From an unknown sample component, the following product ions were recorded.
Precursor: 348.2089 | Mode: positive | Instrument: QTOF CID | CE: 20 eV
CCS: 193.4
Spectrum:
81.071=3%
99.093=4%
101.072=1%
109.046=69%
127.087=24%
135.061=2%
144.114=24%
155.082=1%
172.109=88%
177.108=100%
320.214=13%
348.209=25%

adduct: [M+H]+
formula: C19H26FN3O2
smiles: CN1CCN(CC(=O)NC(c2ccc(F)cc2)C2CCCC2)CC1=O
name: N-[cyclopentyl(4-fluorophenyl)methyl]-2-(4-methyl-3-oxopiperazin-1-yl)acetamide
